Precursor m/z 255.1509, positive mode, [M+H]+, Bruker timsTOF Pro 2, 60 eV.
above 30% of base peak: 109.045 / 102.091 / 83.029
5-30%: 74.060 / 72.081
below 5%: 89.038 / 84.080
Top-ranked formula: C13H19FN2O2. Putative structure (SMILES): CCN(CCO)CC(=O)NCc1ccc(F)cc1.
